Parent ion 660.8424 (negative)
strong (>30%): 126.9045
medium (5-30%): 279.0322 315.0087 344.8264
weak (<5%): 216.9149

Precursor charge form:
[M-H]-
Which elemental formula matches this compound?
C22H14Cl2I2N2O2
Likely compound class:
Diphenylacetonitriles
Suggested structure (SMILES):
Cc1cc(C(C#N)c2ccc(Cl)cc2)c(Cl)cc1NC(=O)c1cc(I)cc(I)c1O
Identity:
Closantel
Instrument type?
Orbitrap ID-X
Which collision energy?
NCE 45%
